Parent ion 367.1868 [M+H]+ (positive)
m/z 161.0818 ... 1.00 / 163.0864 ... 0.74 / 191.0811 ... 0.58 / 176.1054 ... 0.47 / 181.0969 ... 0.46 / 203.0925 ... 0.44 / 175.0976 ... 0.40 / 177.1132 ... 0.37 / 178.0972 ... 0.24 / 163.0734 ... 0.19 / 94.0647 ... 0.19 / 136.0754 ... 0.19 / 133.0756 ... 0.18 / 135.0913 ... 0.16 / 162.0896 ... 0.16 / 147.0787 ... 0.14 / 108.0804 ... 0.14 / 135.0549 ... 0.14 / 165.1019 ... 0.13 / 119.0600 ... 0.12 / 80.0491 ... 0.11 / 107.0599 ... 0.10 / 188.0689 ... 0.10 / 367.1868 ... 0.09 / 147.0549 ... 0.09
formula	C19H22N6O2
precursor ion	C19H23N6O2+
fragments	191.0811 C10H11N2O2+, 163.0864 C9H11N2O+, 161.0818 C8H9N4+
name	N-[2-(dimethylamino)-1H-1,3-benzodiazol-5-yl]-5-(morpholin-4-yl)pyridine-3-carboxamide
smiles	CN(C)c1nc2ccc(NC(=O)c3cncc(N4CCOCC4)c3)cc2[nH]1
instrument	Orbitrap ID-X
collision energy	60% (normalized)
